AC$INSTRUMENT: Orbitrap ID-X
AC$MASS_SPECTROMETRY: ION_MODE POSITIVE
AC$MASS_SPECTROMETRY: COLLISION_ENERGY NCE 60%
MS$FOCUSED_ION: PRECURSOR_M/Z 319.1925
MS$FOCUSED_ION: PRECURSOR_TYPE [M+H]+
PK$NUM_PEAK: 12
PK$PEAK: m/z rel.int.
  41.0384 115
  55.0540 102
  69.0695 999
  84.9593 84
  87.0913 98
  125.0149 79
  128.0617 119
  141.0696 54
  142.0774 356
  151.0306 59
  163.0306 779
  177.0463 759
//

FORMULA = C19H27ClN2
SMILES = Clc1ccc(C2=C(CN3CCNCC3)CCC(C)(C)C2)cc1
